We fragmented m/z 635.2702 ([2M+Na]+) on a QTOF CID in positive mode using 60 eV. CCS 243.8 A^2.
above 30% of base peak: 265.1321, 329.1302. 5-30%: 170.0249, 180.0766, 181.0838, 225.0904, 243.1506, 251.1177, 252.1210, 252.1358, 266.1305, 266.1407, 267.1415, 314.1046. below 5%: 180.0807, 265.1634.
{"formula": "C16H22N2O2S", "fragments": "170.0249 C5H9NNaO2S+", "smiles": "CC(CS(C)=O)NC(=O)N1CCC=C(c2ccccc2)C1"}
